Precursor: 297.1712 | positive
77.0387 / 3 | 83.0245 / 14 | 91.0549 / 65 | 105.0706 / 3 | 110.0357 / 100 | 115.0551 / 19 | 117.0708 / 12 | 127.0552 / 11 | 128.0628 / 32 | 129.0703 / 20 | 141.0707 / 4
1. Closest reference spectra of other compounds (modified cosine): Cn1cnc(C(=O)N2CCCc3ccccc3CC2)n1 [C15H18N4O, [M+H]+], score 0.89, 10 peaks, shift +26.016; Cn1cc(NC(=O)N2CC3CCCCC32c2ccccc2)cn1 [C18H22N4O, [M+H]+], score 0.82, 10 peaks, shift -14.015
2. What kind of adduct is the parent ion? [M+H]+
3. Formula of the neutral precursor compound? C17H20N4O
4. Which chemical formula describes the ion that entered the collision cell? C17H21N4O+
5. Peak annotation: 141.0707 C11H9+, 129.0703 C10H9+, 128.0628 C10H8+, 117.0708 C9H9+, 115.0551 C9H7+, 110.0357 C4H4N3O+, 91.0549 C7H7+, 77.0387 C6H5+
6. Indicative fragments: 91.0549 = benzyl/tropylium; 77.0387 = phenyl
7. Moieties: amide; benzene ring; piperidine; pyrrolidine
8. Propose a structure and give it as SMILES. Cn1cnc(C(=O)N2C3CCC2CC(c2ccccc2)C3)n1
9. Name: (1R,3R,5S)-8-(1-methyl-1H-1,2,4-triazole-3-carbonyl)-3-phenyl-8-azabicyclo[3.2.1]octane
10. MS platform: Bruker timsTOF Pro 2
11. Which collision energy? 60 eV
12. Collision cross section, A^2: 170.6
